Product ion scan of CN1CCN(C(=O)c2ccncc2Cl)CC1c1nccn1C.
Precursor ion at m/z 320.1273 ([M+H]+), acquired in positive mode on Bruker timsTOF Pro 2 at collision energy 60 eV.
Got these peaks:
76.018|12 83.061|92 84.984|27 97.077|9 98.084|68 111.995|100 139.990|88 174.103|12 208.062|3
CCS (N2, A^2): 167.4
